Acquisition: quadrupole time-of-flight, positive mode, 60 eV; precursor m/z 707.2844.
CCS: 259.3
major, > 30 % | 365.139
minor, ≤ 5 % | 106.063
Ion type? [2M+Na]+
Which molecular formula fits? C21H18N4O
Molecular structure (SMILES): O=C(Nc1ccn(CCc2ccncc2)n1)c1cccc2ccccc12
